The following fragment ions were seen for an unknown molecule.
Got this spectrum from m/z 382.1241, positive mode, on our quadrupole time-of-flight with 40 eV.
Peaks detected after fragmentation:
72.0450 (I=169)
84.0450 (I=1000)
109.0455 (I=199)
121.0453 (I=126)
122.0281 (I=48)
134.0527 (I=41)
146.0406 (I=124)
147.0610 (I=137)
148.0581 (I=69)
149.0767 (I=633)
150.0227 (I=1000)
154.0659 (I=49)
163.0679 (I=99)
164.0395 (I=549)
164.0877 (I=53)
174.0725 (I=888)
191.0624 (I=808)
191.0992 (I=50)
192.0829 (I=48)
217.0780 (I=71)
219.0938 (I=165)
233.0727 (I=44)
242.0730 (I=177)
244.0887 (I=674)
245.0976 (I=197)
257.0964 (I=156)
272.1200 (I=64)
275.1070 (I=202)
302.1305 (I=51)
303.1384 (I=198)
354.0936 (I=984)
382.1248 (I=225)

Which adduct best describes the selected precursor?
[M+H]+
Monoisotopic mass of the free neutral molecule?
381.1159
For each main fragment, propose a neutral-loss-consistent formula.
354.0936 C15H17FN3O4S+; 244.0887 C13H11FN3O+; 191.0624 C10H8FN2O+; 150.0227 C4H8NO3S+; 84.0450 C4H6NO+
From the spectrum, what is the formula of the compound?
C17H20FN3O4S
How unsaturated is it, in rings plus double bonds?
9
Functional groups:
sulfonamide; benzene ring; morpholine; aryl fluoride
Structure, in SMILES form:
CS(=O)(=O)N1CCOC(c2nnc(C3(c4cccc(F)c4)CCC3)o2)C1
What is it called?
2-{5-[1-(3-fluorophenyl)cyclobutyl]-1,3,4-oxadiazol-2-yl}-4-methanesulfonylmorpholine
